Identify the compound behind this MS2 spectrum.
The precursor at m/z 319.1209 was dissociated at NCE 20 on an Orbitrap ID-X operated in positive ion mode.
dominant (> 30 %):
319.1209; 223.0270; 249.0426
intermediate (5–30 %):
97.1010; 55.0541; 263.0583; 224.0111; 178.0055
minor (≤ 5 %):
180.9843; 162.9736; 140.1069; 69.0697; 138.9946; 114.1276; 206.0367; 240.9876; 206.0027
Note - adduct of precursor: [M+H]+
Elemental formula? C17H19ClN2O2
Propose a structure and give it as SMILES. c1(-c2cc(C(=O)N3C(C)CCCC3C)no2)ccccc1Cl
